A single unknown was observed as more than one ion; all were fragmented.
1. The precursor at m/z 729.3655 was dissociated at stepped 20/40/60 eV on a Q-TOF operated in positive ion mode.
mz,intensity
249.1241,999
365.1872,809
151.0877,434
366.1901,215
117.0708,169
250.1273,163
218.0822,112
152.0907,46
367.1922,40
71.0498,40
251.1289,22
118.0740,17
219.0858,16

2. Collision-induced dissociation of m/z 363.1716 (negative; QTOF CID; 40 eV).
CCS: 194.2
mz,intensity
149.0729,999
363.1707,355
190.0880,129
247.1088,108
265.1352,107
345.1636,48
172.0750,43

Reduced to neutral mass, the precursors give 364.1791 from 729.3655 as [2M+H]+; 364.1789 from 363.1716 as [M-H]-.
Q: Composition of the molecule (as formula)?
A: C22H24N2O3
Q: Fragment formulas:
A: from the [2M+H]+ precursor, 365.1872 C22H25N2O3+, 249.1241 C13H17N2O3+, 218.0822 C12H12NO3+, 151.0877 C8H11N2O+, 117.0708 C9H9+
Q: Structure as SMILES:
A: c12ccccc1CCC2N(C)C(=O)c1cccc(NC(=O)C2CCCO2)c1
Q: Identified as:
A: N-{3-[(2,3-dihydro-1H-inden-1-yl)(methyl)carbamoyl]phenyl}oxolane-2-carboxamide
